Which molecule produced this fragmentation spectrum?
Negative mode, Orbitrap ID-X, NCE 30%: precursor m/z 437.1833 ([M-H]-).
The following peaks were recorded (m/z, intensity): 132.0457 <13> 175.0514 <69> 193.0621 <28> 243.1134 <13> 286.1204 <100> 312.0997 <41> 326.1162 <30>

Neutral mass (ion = [M-H]-): 437.1833 + 1.0073 = 438.1906 Da.
Mass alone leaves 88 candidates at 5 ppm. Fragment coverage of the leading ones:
C14H28FN8O5P +0.3 ppm, 100%
C23H26N4O5 +0.6 ppm, 100%
C16H26N10O3S -1.0 ppm, 100%
Coverage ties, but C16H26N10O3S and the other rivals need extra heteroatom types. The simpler C23H26N4O5 is right (+0.6 ppm; RDBE 13).
Working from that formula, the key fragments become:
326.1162 C17H16N3O4-, loss of C6H9NO
312.0997 C16H14N3O4-, loss of C7H11NO
286.1204 C15H16N3O3-, loss of C8H9NO2
175.0514 C9H7N2O2-, loss of C14H18N2O3
132.0457 C8H6NO-, loss of C15H19N3O4
Conclusion: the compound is O=C(CCn1c(=O)c2ccccc2n(CC(=O)NC2CCCC2)c1=O)NCc1ccco1, formula C23H26N4O5.
